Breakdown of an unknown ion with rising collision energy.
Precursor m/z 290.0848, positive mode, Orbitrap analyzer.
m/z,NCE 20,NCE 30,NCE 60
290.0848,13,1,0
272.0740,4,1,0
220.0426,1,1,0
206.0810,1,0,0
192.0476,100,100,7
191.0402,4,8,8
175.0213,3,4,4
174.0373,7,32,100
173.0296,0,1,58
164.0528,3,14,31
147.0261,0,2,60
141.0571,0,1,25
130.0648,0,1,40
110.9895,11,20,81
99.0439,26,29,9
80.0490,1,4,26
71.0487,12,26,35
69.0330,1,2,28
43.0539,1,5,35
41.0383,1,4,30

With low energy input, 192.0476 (C10H10NOS+) is the prominent product ion; with high energy input, 174.0373 (C10H8NS+) is.
Name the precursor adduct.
[M+H-H2O]+
Write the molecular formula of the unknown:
C15H17NO4S
Proposed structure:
O=C(NCC(O)c1ccc(-c2cccs2)o1)C1CCOC1
Library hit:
N-{2-hydroxy-2-[5-(thiophen-2-yl)furan-2-yl]ethyl}oxolane-3-carboxamide
